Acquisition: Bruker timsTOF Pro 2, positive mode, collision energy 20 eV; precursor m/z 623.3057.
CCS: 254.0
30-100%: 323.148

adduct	[2M+Na]+
formula	C16H20N4O2
fragments	323.148 C16H20N4NaO2+
